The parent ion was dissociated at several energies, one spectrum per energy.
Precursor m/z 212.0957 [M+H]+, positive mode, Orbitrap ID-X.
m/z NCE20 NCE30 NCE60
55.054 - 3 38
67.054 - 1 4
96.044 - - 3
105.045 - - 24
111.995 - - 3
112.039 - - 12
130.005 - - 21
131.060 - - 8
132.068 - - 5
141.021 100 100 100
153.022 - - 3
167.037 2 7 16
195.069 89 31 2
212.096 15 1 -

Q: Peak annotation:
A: 195.069 C10H12ClN2+, 167.037 C8H8ClN2+, 141.021 C6H6ClN2+, 105.045 C6H5N2+, 55.054 C4H7+
Q: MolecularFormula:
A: C10H14ClN3
Q: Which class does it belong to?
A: Organonitrogen compounds / Amines
Q: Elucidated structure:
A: NC1CCN(c2cccc(Cl)n2)CC1
